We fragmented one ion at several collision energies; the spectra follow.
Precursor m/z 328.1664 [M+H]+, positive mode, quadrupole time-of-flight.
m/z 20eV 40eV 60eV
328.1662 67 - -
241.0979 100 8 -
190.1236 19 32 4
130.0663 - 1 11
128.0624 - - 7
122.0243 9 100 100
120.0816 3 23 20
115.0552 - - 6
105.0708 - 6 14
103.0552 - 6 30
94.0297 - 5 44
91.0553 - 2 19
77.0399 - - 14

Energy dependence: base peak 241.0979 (C14H13N2O2+) at low CE -> 122.0243 (C6H4NO2+) at high CE.
Question: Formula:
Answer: C18H21N3O3
Question: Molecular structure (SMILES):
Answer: O=C(NC(CN1CCOCC1)c1ccccc1)c1ccc(O)nc1
